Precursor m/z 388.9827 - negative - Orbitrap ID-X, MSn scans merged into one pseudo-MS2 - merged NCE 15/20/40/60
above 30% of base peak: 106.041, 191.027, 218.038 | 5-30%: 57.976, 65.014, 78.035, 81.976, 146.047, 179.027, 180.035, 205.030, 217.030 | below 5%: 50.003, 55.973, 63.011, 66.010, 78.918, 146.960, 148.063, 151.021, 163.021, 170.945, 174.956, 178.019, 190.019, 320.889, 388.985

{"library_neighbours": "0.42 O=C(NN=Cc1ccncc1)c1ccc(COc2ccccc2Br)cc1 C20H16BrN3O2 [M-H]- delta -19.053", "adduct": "[M-H]-", "formula": "C14H11BrN6OS", "fragments": "218.038 C8H6N6S-, 217.030 C8H5N6S-, 205.030 C7H5N6S-", "smiles": "Cc1cc(-c2nnc3sc(COc4ccc(Br)cc4)nn23)n[nH]1", "name": "6-[(4-bromophenoxy)methyl]-3-(3-methyl-1H-pyrazol-5-yl)[1,2,4]triazolo[3,4-b][1,3,4]thiadiazole"}
